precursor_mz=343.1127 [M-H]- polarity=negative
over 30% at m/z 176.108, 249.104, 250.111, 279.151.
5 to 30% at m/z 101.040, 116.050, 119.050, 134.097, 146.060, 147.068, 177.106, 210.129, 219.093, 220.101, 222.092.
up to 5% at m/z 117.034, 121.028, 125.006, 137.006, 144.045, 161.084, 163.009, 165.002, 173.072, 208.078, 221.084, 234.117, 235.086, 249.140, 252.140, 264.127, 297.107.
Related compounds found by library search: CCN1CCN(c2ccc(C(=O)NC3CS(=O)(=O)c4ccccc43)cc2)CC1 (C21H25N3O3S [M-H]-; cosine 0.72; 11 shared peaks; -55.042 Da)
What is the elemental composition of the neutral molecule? C18H20N2O3S
Hydrogen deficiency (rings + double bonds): 10
Write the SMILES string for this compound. CCN(C)c1ccc(C(=O)NC2CS(=O)(=O)c3ccccc32)cc1
Which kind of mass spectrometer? Bruker timsTOF Pro 2
Collision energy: 40 eV
Collision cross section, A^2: 189.8
